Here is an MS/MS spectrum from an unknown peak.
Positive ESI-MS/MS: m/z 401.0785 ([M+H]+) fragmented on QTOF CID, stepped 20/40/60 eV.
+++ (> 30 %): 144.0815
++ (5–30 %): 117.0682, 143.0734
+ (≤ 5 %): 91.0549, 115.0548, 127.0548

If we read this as [M+H]+, the neutral should be 401.0785 - 1.0073 = 400.0712 Da.
Formula: C17H15F3N2O4S, +1.9 ppm, RDBE 10 (one of 238 candidates at 10 ppm).
Formulas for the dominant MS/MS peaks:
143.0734 C10H9N+, loss of C7H7F3NO4S
115.0548 C9H7+, loss of C8H9F3N2O4S
Assign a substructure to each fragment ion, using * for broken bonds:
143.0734 *CCc1cccc2[nH]ccc12
Pretty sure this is O=S(=O)(NCCc1cccc2[nH]ccc12)c1c(O)cccc1OC(F)(F)F - formula checks out as C17H15F3N2O4S.
